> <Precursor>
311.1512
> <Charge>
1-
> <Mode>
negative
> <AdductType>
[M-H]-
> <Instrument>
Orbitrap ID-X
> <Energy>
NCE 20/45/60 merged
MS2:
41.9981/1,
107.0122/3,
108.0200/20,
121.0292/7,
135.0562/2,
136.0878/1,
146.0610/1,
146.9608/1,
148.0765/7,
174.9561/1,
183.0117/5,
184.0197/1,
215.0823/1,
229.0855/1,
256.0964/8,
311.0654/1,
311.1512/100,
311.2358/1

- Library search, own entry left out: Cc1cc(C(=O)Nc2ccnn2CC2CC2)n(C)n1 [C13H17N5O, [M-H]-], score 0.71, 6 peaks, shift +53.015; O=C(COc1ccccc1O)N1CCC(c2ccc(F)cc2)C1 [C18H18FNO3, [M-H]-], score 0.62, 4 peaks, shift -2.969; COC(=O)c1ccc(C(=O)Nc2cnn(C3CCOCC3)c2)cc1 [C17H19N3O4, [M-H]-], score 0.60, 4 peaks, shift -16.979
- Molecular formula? C17H20N4O2
- Major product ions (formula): 256.0964 C13H12N4O2-, 148.0765 C9H10NO-, 108.0200 C4H2N3O-
- Putative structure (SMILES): CN(C)C(=O)c1ccc(C(=O)Nc2cnn(CC3CC3)c2)cc1
- What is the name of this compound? N4-[1-(cyclopropylmethyl)-1H-pyrazol-4-yl]-N1,N1-dimethylbenzene-1,4-dicarboxamide
